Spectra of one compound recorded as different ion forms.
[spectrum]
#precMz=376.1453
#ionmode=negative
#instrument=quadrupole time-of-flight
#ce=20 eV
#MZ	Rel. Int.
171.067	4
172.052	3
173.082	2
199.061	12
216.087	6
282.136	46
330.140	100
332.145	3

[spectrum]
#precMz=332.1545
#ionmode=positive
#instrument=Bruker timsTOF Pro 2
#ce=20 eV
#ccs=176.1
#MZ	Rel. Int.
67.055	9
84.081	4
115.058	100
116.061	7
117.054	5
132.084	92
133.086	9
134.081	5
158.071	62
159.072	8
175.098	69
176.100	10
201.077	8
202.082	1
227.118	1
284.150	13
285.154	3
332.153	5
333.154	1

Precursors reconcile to 331.1471 from 376.1453 as [M+HCOO]-; 331.1472 from 332.1545 as [M+H]+.
FORMULA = C16H21N5OS
FRAGMENTS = from the [M+H]+ precursor, 284.150 C15H18N5O+; 175.098 C9H11N4+; 158.071 C9H8N3+; 132.084 C6H14NS+; 115.058 C6H11S+
SMILES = CSC1CCCC1NC(=O)NCc1cccc(-n2cncn2)c1
